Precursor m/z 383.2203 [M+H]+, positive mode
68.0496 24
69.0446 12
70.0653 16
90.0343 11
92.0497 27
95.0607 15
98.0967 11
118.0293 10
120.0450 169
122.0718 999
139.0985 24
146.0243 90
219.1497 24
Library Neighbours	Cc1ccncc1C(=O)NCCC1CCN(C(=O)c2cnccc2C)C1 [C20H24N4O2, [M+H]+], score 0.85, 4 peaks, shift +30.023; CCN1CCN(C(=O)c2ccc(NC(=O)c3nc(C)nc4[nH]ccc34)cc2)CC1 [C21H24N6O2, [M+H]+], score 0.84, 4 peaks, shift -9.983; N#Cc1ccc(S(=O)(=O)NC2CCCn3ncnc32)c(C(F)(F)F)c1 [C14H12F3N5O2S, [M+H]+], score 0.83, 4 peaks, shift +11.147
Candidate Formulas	C17H35O7P (+2.6 ppm), C20H26N6O2 (+3.4 ppm), C18H36FO3PS (+6.1 ppm), C19H30N2O6 (+6.9 ppm); 57 CHNOPSFCl formulas within 10 ppm
Formula	C20H26N6O2
Fragments	146.0243 C8H4NO2+; 122.0718 C6H8N3+; 120.0450 C7H6NO+
Rdbe	11
Groups	amide, urea, benzene ring
Smiles	C(=O)(Nc1ccc(C(=O)N2CCCCCC2)cc1)NC1CCCn2ncnc21
Name	1-[4-(azepane-1-carbonyl)phenyl]-3-{5H,6H,7H,8H-[1,2,4]triazolo[1,5-a]pyridin-8-yl}urea
Instrument	Bruker timsTOF Pro 2
Collision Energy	60 eV
Ccs	204.4
